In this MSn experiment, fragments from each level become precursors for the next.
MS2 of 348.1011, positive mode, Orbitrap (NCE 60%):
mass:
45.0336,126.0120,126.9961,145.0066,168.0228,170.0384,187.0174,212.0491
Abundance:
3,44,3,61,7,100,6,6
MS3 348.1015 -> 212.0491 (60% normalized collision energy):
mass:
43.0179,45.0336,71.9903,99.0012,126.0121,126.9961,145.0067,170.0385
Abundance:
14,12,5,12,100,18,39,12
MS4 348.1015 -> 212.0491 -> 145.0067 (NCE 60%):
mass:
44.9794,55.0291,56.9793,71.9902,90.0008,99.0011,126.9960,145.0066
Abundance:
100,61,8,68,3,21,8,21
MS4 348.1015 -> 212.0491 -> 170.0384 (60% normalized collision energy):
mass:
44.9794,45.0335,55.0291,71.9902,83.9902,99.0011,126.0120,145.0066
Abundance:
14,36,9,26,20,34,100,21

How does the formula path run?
C16H18N3O4S+ -(C8H8O2)-> C8H10N3O2S+ -(C2H2O)-> C6H8N3OS+
How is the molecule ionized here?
[M+H]+
What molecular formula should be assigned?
C16H17N3O4S
Enter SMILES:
N(C(C)=O)c1nc(C(=O)N2CCOc3cc(OC)ccc3C2)cs1
So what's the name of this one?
N-[4-(8-methoxy-2,3,4,5-tetrahydro-1,4-benzoxazepine-4-carbonyl)-1,3-thiazol-2-yl]acetamide
